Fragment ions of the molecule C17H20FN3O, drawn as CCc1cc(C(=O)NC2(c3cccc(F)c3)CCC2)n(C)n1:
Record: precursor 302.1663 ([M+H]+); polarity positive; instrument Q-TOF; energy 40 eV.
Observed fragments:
83.0605 43
96.0685 3
109.0454 5
111.0923 100
121.0452 3
122.0717 4
137.0712 12
149.0766 4
153.1027 6
154.0981 54
164.0506 4
246.1405 11
274.1361 6
CCS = 178.6
